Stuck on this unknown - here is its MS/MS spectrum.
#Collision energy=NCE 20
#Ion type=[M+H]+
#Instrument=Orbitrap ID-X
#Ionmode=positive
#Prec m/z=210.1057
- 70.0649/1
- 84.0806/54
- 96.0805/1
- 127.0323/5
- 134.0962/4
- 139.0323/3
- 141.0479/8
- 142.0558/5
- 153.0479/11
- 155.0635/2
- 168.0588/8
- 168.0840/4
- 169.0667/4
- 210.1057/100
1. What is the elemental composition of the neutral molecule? C10H15N3S
2. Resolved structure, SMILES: C=CCN1CCc2nc(N)sc2CC1
3. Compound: Talipexole
